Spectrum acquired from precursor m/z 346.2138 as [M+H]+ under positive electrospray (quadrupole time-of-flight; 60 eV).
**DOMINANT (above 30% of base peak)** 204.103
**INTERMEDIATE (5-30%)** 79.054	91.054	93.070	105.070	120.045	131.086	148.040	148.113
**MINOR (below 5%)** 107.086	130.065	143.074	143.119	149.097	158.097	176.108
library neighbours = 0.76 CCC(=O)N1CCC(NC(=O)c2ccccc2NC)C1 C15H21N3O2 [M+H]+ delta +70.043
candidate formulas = C19H27N3O3 (+3.7 ppm), C19H27F4N (-4.2 ppm), C14H27F4N3O2 (+7.5 ppm); 26 CHNOPSFCl formulas within 10 ppm
formula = C19H27N3O3
precursor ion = C19H28N3O3+
fragments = 204.103 C12H14NO2+, 176.108 C11H14NO+, 148.113 C10H14N+, 148.040 C8H6NO2+, 120.045 C7H6NO+, 93.070 C7H9+, 91.054 C7H7+, 79.054 C6H7+
smiles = CCC1CCc2[nH]c(=O)c(C(=O)N3CC4OCCN(C)C4C3)cc2C1
